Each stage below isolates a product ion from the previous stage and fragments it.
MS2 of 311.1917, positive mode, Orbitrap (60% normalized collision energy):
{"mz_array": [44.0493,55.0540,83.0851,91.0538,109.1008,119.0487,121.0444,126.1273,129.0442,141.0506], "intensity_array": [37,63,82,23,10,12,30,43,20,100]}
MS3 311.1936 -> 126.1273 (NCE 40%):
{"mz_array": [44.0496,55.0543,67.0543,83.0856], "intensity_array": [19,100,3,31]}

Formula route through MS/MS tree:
C17H25F2N2O+ -(C9H9F2NO)-> C8H16N+
Adduct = [M+H]+
Formula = C17H24F2N2O
Smiles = C1CCC(CC(N)C(=O)NC(C)c2ccc(F)c(F)c2)CC1
